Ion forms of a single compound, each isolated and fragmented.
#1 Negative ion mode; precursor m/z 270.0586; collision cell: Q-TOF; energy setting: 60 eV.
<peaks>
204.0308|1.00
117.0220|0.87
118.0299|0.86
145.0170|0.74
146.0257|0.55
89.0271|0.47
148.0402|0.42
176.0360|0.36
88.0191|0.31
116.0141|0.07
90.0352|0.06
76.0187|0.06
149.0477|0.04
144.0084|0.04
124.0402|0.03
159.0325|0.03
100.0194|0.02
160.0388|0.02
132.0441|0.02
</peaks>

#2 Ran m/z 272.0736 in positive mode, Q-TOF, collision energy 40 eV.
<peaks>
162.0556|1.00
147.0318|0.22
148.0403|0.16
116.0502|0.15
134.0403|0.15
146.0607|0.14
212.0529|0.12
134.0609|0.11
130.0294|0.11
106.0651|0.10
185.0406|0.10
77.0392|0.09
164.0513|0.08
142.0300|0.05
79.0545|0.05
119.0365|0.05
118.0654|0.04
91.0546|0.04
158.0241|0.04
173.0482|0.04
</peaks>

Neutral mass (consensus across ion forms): 271.0659 from 270.0586 as [M-H]-, 271.0663 from 272.0736 as [M+H]+
1. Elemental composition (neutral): C12H11F2NO4
2. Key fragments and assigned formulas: from the [M+H]+ precursor, 212.0529 C10H8F2NO2+; 158.0241 C9H4NO2+; 118.0654 C8H8N+
3. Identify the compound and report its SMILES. O(C)C(=O)c1cc2c(OC(F)F)c(OC)ccc2[nH]1
